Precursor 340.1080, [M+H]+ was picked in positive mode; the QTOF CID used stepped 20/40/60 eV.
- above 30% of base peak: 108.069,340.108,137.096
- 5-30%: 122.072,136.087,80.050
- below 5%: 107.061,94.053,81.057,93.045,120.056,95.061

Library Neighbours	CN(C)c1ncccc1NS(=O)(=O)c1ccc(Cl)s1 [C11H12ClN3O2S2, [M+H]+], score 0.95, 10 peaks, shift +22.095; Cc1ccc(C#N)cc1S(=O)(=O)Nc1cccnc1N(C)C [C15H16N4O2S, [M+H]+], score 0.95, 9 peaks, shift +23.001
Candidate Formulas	C18H17ClF3N (+1.7 ppm), C13H17N5O4S (+1.8 ppm), C14H18FN5S2 (+5.8 ppm), C16H19FNO4P (-8.4 ppm); 73 CHNOPSFCl formulas within 10 ppm
Formula	C13H17N5O4S
Precursor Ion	C13H18N5O4S+
Fragments	136.087 C7H10N3+; 122.072 C6H8N3+; 108.069 C6H8N2+; 107.061 C6H7N2+; 80.050 C5H6N+
Rdbe	8
Smiles	CN(C)c1ncccc1NS(=O)(=O)c1cn(C)c(=O)n(C)c1=O
Name	N-[2-(dimethylamino)pyridin-3-yl]-1,3-dimethyl-2,4-dioxo-1,2,3,4-tetrahydropyrimidine-5-sulfonamide
